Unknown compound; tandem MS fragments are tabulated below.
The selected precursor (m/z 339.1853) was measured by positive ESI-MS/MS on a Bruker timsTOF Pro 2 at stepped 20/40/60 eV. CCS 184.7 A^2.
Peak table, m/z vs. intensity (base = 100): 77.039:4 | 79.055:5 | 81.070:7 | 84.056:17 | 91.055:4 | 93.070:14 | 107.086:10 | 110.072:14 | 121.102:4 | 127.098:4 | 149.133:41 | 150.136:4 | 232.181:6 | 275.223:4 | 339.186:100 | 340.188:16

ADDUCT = [M+H]+
FRAGMENTS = 149.133 C11H17+, 121.102 C9H13+, 110.072 C5H8N3+, 107.086 C8H11+, 93.070 C7H9+, 84.056 C3H6N3+, 81.070 C6H9+, 79.055 C6H7+
FORMULA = C16H26N4O2S
GROUPS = sulfonamide
SMILES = CC(NS(=O)(=O)CC12CC3CC(CC(C3)C1)C2)c1nncn1C
